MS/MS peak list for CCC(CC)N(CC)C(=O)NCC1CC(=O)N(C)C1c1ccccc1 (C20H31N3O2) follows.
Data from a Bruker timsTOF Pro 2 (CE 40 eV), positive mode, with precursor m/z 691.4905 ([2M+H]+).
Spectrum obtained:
peak,peak_mz,I,Ion
1,71.086,0.07,C5H11+
2,72.045,0.07,C3H6NO+
3,142.124,1.00,C8H16NO+
4,205.134,0.24,C12H17N2O+
5,231.114,0.03,C13H15N2O2+
6,276.172,0.13,C15H22N3O2+
7,277.171,0.03,
8,346.248,0.37,C20H32N3O2+
CCS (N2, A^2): 272.3
